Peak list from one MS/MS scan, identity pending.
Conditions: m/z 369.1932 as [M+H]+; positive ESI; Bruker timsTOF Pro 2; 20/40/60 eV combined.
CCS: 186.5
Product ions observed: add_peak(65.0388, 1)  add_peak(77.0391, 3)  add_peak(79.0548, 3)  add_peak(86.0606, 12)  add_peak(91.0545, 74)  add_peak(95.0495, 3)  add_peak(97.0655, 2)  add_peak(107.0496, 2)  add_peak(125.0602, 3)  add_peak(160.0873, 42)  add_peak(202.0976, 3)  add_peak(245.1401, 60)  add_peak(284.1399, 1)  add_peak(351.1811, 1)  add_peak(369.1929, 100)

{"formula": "C20H24N4O3", "smiles": "O=C(C1CC12CCOC2)N1CCOCC1c1ncnn1Cc1ccccc1"}
